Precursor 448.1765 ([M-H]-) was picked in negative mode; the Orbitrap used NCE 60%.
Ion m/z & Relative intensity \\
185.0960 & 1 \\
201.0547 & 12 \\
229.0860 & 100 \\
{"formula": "C26H27NO6", "fragments": "229.0860 C14H13O3-", "class": "Carboxylic acids and derivatives / Amino acids, peptides, and analogues", "smiles": "Cc1c(OC(C)C(=O)NC(Cc2ccccc2)C(=O)O)ccc2c3c(c(=O)oc12)CCCC3"}
